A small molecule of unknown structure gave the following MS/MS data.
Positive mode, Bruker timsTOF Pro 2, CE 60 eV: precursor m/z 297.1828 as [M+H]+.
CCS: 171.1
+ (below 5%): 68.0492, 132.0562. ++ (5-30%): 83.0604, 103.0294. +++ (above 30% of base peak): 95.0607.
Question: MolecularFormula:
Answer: C16H20N6
Question: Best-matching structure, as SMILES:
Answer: Cn1cncc1CNC1CCN(c2ccc(C#N)cn2)CC1
